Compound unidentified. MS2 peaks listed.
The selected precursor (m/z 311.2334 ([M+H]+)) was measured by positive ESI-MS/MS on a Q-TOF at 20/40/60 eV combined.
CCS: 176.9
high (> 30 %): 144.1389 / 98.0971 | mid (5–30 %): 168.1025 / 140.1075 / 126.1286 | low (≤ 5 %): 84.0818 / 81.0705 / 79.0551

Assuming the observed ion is [M+H]+, M is 311.2334 - 1.0073 = 310.2261 Da.
11 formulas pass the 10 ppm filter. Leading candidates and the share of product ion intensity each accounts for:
C10H30N8OS -0.7 ppm, 80%
C17H30N2O3 +1.5 ppm, 99%
C11H31N6O2P +4.9 ppm, 81%
C10H27FN8O2 +6.5 ppm, 80%
Since C17H30N2O3 explains more fragment intensity than any rival, it was chosen (+1.5 ppm, RDBE 4).
Fragments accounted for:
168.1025 C9H14NO2+, loss of C8H17NO
144.1389 C8H18NO+, loss of C9H13NO2
140.1075 C8H14NO+, loss of C9H17NO2
126.1286 C8H16N+, loss of C9H15NO3
98.0971 C6H12N+, loss of C11H19NO3
Correct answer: CCCC1(CO)CCN(C(=O)C2(NC(C)=O)CCCCC2)C1 with formula C17H30N2O3
